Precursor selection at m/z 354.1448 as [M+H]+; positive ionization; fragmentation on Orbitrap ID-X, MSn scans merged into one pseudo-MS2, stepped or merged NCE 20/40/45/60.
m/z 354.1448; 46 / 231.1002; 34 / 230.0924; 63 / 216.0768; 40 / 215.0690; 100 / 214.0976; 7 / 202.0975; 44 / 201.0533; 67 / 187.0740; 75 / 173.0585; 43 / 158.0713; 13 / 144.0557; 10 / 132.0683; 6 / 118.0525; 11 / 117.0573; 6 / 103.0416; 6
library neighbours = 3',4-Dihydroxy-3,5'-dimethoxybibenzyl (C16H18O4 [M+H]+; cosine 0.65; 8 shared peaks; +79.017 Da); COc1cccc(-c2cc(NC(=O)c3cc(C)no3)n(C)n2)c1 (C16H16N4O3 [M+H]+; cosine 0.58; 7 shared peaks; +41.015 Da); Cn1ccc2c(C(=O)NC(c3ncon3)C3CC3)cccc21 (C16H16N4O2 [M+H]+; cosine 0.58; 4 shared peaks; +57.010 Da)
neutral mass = 353.1376
candidate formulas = C19H19N3O4 (-0.1 ppm), C19H25ClFNS (-1.4 ppm), C20H15N7 (-3.9 ppm), C15H26F2NO2PS (-4.2 ppm); 35 CHNOPSFCl formulas within 5 ppm
formula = C19H19N3O4
fragments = 230.0924 C12H12N3O2+; 216.0768 C11H10N3O2+; 214.0976 C12H12N3O+; 202.0975 C11H12N3O+; 201.0533 C10H7N3O2+; 187.0740 C10H9N3O+
rdbe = 12
smiles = c1(-c2nc(N)nc(C)c2Oc2cccc(OC)c2)ccc(OC)cc1O
